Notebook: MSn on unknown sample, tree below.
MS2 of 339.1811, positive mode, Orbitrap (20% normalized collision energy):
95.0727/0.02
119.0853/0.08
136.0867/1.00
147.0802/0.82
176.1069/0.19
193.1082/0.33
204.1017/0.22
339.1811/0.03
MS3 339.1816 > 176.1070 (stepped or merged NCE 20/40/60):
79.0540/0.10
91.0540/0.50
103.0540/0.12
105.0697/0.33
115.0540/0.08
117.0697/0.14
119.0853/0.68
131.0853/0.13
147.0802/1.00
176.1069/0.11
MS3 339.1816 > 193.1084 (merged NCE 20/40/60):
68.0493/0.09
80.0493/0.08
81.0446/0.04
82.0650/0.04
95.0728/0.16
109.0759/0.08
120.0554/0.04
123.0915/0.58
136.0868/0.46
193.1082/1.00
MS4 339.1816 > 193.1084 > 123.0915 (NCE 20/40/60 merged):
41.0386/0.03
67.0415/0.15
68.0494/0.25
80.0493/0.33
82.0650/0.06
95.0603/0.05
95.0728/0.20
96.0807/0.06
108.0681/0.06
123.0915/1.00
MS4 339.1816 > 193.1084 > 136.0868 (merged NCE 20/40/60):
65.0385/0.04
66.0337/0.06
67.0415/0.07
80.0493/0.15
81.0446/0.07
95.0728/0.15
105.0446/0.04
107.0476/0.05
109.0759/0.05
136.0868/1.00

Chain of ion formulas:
C19H23N4O2+ -(C8H9N3O)-> C11H14NO+
C19H23N4O2+ -(C10H10O)-> C9H13N4O+ -(C2H3NO)-> C7H10N3+
1. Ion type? [M+H]+
2. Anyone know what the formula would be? C19H22N4O2
3. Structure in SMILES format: n1(CC)cccc1-c1noc(CNC(=O)CCc2cccc(C)c2)n1
